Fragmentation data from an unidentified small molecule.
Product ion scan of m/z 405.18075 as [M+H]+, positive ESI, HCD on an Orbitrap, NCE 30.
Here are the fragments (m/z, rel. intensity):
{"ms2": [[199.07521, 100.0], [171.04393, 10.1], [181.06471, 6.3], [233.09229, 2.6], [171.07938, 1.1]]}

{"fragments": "199.07521 C13H11O2+, 181.06471 C13H9O+, 171.04393 C11H7O2+", "formula": "C24H24N2O4", "rdbe": "14", "smiles": "CCOc1ccc2ccccc2c1C(=O)Nc1ccc(N2CCCC2=O)c(OC)c1"}
